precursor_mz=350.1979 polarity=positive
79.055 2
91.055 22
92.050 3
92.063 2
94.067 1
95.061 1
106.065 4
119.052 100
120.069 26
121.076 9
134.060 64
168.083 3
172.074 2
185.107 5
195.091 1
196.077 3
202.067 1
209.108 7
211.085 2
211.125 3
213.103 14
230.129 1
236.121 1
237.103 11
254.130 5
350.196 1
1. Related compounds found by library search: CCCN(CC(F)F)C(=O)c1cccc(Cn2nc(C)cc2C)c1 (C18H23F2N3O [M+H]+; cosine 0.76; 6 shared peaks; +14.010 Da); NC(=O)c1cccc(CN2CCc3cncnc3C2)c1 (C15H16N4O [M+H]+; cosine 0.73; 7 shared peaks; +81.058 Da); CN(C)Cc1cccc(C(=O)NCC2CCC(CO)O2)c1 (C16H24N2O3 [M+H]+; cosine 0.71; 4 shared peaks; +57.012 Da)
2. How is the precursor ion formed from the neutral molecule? [M+H]+
3. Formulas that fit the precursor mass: C17H32FNOS2 (-0.9 ppm), C20H23N5O (+1.0 ppm), C14H25F2N5O3 (-5.5 ppm), C12H24FN7O4 (+9.3 ppm); 31 CHNOPSFCl formulas within 10 ppm
4. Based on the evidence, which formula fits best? C20H23N5O
5. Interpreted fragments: 254.130 C15H16N3O+; 237.103 C15H13N2O+; 213.103 C13H13N2O+; 185.107 C12H13N2+; 134.060 C8H8NO+; 121.076 C7H9N2+; 120.069 C7H8N2+; 91.055 C7H7+
6. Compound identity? 3-[(3,5-dimethyl-1H-pyrazol-1-yl)methyl]-N-(4,5,6,7-tetrahydro-1H-indazol-5-yl)benzamide
7. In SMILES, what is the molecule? Cc1cc(C)n(Cc2cccc(C(=O)NC3CCc4[nH]ncc4C3)c2)n1
8. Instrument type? Bruker timsTOF Pro 2
9. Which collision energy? 40 eV
10. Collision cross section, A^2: 179.7
